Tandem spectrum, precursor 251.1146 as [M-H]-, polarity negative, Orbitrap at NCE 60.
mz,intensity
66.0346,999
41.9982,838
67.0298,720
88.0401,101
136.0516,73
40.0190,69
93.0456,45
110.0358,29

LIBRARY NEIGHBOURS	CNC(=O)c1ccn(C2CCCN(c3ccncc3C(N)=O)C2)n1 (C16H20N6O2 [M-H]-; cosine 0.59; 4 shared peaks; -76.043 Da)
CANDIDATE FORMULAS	C11H24O2S2 (+0.4 ppm), C9H18F2N4S (-0.6 ppm), C11H16N4O3 (-1.4 ppm); 5 CHNOPSFCl formulas within 5 ppm
FORMULA	C11H16N4O3
FRAGMENTS	136.0516 C6H6N3O-, 93.0456 C5H5N2-, 88.0401 C3H6NO2-, 67.0298 C3H3N2-, 66.0346 C4H4N-, 41.9982 CNO-, 40.0190 C2H2N-
SMILES	COCC(=O)N1CCN(C(=O)c2ccn[nH]2)CC1
